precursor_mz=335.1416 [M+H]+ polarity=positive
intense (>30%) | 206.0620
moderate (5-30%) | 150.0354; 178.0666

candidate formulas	C11H23N6O2PS (+0.7 ppm), C17H22N2O3S (-2.4 ppm), C15H16F2N6O (-3.1 ppm), C17H19FN2O4 (+4.3 ppm); 63 CHNOPSFCl formulas within 10 ppm
formula	C17H19FN2O4
fragments	206.0620 C11H9FNO2+; 178.0666 C10H9FNO+; 150.0354 C8H5FNO+
rdbe	9
name	1-[2-fluoro-5-(2-oxopyrrolidin-1-yl)benzoyl]-3-methylpyrrolidine-3-carboxylic acid
smiles	CC1(C(=O)O)CCN(C(=O)c2cc(N3CCCC3=O)ccc2F)C1
instrument	Bruker timsTOF Pro 2
collision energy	40 eV
